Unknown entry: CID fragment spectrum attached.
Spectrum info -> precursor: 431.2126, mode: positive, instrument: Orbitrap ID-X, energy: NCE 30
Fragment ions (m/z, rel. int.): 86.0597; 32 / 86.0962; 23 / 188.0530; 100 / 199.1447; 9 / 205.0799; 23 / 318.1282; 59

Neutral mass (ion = [M+H]+): 431.2126 - 1.0073 = 430.2053 Da.
Exam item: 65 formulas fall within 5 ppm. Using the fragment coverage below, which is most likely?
C20H35N2O4PS -0.4 ppm, 100%
C15H30N10OS2 +1.8 ppm, 100%
C14H26F4N8O3 -2.5 ppm, 76%
C22H30N4O3S +3.4 ppm, 100%
C15H30N10OS2 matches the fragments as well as C22H30N4O3S; still, the formula is C22H30N4O3S (+3.4 ppm, RDBE 10).
Breaking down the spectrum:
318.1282 C16H20N3O2S+, loss of C6H11NO
205.0799 C11H13N2S+, loss of C11H18N2O3
188.0530 C11H10NS+, loss of C11H21N3O3
86.0962 C5H12N+, loss of C17H19N3O3S
86.0597 C4H8NO+, loss of C18H23N3O2S
Structural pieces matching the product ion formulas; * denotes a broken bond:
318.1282 *N1CC(O)CC1C(=O)NCc1ccc(-c2scnc2C)cc1
205.0799 *NCc1ccc(-c2scnc2C)cc1
188.0530 *Cc1ccc(-c2scnc2C)cc1
86.0962 *C(N)C(C)(C)C
Structure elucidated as CC(C)(C)C(N)C(=O)N1CC(O)CC1C(=O)NCc1ccc(-c2scnc2C)cc1; its formula is C22H30N4O3S.
